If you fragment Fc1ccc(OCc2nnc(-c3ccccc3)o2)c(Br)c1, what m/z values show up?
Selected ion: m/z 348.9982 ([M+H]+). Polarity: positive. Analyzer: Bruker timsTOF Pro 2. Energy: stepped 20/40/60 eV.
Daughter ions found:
peaks <- data.frame(MZ = c(77.0395, 91.0421, 103.0550, 105.0343, 117.0581, 118.0534, 159.0559, 160.0638, 270.0805, 348.9987),
  intensity = c(14, 4, 20, 58, 3, 14, 13, 100, 7, 21),
  annotation = c(NA, NA, NA, NA, NA, NA, "C9H7N2O+", NA, "C15H11FN2O2+", "C15H11BrFN2O2+"))
CCS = 168.3
